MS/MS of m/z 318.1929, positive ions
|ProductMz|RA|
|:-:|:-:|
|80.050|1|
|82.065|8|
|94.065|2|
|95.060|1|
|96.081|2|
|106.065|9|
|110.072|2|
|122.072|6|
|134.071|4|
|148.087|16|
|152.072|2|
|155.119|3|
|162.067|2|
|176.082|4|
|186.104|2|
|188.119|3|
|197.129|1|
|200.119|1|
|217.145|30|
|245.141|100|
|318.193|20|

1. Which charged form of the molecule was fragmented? [M+H]+
2. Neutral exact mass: 317.1852
3. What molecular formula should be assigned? C16H23N5O2
4. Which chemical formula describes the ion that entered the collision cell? C16H24N5O2+
5. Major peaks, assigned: 245.141 C13H17N4O+, 217.145 C12H17N4+, 148.087 C8H10N3+
6. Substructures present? amide; tertiary amine; pyrrolidine; pyrazole
7. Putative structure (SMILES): Cc1c(-c2cc(CN3CCCC3C(=O)N(C)C)on2)cnn1C
8. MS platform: Bruker timsTOF Pro 2
9. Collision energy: stepped 20/40/60 eV
10. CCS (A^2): 179.3
